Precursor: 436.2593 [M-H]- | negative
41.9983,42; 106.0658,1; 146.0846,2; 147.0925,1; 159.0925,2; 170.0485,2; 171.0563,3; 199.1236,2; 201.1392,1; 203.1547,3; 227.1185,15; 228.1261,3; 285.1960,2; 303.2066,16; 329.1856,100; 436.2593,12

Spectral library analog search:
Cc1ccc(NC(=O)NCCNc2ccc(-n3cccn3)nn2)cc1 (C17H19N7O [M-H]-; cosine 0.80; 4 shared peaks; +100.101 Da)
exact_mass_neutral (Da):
437.2678
Which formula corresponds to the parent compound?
C26H35N3O3
Diagnostic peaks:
41.9983 = cyanate
What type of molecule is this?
N-phenylureas
Molecular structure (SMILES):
Cc1ccc(NC(=O)Nc2cc(C3CC3C(=O)O)ccc2N(CC(C)C)CC(C)C)cc1
Compound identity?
IDO-IN-4
Instrument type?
Orbitrap ID-X, MSn scans merged into one pseudo-MS2
CE:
NCE 15/20/40/60 merged
